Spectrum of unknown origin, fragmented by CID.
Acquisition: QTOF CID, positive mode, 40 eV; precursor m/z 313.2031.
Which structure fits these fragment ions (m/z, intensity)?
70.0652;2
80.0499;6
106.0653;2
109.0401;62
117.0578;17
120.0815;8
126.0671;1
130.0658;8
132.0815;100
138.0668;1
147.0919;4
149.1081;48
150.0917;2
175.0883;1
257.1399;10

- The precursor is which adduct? [M+H]+
- What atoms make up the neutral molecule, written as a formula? C18H24N4O
- Output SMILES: Cc1cc(C(=O)N2CCCC2c2ccccn2)nn1C(C)(C)C
- Identify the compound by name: 2-[1-(1-tert-butyl-5-methyl-1H-pyrazole-3-carbonyl)pyrrolidin-2-yl]pyridine
